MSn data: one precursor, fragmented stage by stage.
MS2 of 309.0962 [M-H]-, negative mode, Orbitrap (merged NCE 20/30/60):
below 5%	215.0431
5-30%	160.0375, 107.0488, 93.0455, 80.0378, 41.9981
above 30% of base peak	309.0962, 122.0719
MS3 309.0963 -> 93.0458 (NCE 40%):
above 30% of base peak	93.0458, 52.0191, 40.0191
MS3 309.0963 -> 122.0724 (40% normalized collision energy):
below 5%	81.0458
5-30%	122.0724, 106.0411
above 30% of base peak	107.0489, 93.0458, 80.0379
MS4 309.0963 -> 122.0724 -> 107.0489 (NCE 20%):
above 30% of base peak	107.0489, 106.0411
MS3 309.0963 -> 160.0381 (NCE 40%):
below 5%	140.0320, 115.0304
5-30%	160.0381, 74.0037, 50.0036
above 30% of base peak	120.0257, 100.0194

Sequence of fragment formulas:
C14H12F3N4O- -(C9H7F3N2O)-> C5H5N2-
C14H12F3N4O- -(C8H4F3NO)-> C6H8N3- -(CH3)-> C5H5N3-
C14H12F3N4O- -(C7H7N3O)-> C7H5F3N-
{"formula": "C14H13F3N4O", "smiles": "O=C(Nc1ccccc1C(F)(F)F)N1CCc2nc[nH]c2C1", "name": "N-[2-(TRIFLUOROMETHYL)PHENYL]-1H,4H,5H,6H,7H-IMIDAZO[4,5-C]PYRIDINE-5-CARBOXAMIDE"}
